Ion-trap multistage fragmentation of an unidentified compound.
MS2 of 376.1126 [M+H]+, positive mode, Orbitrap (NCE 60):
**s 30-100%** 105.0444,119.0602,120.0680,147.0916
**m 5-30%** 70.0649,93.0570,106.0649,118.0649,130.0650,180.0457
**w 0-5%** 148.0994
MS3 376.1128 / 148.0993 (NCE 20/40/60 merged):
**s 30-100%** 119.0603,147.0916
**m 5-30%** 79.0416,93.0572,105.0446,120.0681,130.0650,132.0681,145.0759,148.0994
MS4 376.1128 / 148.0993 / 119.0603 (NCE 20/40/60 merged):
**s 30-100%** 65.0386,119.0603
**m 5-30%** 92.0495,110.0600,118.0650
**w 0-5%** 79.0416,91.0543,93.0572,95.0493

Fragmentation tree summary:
C18H19FN3O3S+, minus C9H7FNO3S gives C9H12N2+, minus C2H5 gives C7H7N2+
Assigned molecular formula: C18H18FN3O3S. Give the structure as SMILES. O=C1CCc2cc(S(=O)(=O)N3CCCC3c3cccnc3)c(F)cc2N1.
